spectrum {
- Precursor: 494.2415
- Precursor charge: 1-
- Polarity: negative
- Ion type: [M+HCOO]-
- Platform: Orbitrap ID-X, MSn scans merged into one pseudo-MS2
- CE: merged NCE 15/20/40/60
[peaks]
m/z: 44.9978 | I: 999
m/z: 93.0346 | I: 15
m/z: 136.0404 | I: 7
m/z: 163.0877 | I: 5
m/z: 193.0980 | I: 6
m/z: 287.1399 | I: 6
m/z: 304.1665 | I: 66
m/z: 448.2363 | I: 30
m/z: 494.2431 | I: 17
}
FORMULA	C25H31N5O3
SMILES	Cc1ccc2nc(COc3ccccc3C(=O)NCCCN3CCCC(C(N)=O)C3)cn2c1
